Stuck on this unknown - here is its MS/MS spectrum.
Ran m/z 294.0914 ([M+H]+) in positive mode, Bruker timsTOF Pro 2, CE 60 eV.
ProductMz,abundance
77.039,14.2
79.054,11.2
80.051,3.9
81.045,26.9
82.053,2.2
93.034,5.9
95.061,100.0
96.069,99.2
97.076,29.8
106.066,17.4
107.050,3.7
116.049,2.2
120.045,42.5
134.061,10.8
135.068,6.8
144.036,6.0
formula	C13H15N3O3S
smiles	Cc1nn(C)cc1S(=O)(=O)N1CCOc2ccccc21
